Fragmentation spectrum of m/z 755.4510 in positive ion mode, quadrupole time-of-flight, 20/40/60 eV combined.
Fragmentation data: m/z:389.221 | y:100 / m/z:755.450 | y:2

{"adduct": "[2M+Na]+", "neutral_mass": "366.2307", "formula": "C23H30N2O2", "fragments": "389.221 C23H30N2NaO2+"}
